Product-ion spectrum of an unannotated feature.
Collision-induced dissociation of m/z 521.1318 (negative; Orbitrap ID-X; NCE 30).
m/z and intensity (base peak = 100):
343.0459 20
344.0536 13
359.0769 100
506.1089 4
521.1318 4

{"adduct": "[M-H]-", "formula": "C24H26O13", "name": "Iridin", "smiles": "COc1cc(-c2coc3cc(OC4OC(CO)C(O)C(O)C4O)c(OC)c(O)c3c2=O)cc(O)c1OC", "main_genus": "Iris"}
